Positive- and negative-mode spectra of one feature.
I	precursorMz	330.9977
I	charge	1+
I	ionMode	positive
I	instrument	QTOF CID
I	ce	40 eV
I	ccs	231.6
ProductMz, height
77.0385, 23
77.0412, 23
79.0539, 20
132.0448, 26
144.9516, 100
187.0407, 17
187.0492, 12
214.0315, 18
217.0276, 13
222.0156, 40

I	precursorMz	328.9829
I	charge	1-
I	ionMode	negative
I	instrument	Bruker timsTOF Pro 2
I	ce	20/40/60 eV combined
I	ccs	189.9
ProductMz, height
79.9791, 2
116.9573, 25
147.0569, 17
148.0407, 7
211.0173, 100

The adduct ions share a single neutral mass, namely 329.9904 from 330.9977 as [M+H]+, 329.9902 from 328.9829 as [M-H]-.
FORMULA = C12H11ClN2O3S2
FRAGMENTS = from the [M-H]- precursor, 116.9573 C4H2ClS-
SMILES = Cc1ccc(NC(=O)c2sccc2Cl)cc1S(N)(=O)=O
NAME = 3-chloro-N-(4-methyl-3-sulfamoylphenyl)thiophene-2-carboxamide
